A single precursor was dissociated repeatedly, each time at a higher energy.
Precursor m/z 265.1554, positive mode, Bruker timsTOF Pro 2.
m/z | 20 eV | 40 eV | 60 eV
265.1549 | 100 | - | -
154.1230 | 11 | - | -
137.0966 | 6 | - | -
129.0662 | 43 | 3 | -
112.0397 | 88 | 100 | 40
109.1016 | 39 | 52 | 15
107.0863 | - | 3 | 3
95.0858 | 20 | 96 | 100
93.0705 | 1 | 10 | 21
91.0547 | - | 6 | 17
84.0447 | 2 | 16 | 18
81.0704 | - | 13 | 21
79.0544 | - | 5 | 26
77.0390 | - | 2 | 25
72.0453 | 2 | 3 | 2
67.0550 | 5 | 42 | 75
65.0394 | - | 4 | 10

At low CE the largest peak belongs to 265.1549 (C14H21N2O3+); by high CE, 95.0858 (C7H11+) is largest.
adduct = [M+H]+
fragments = 154.1230 C9H16NO+, 129.0662 C5H9N2O2+, 112.0397 C5H6NO2+, 109.1016 C8H13+, 95.0858 C7H11+, 93.0705 C7H9+, 91.0547 C7H7+, 84.0447 C4H6NO+
formula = C14H20N2O3
smiles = COc1cc(CNC(=O)CC2CC3CCC2C3)on1
